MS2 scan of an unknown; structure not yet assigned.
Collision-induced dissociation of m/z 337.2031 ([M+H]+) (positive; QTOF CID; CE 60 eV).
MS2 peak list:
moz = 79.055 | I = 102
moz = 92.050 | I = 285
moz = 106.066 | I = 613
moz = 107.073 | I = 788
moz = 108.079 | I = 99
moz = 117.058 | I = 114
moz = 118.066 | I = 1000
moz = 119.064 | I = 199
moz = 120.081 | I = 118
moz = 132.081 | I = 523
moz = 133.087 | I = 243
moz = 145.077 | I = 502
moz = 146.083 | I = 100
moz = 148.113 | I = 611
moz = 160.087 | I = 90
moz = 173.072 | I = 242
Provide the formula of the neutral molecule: C20H24N4O. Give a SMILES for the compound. Cc1cccnc1C(NCc1cc(=O)n2cccc(C)c2n1)C(C)C.
